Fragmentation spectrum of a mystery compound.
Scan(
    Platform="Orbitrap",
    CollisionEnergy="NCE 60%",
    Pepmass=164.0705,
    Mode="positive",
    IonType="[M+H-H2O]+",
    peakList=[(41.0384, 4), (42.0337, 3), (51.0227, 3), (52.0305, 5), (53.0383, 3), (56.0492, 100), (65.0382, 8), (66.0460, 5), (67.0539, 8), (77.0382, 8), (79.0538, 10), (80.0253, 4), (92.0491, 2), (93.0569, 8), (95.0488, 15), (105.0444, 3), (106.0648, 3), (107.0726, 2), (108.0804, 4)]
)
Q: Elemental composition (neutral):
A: C9H11NO3
Q: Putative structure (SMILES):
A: Cc1cc(C)n(C)c(=O)c1C(=O)O
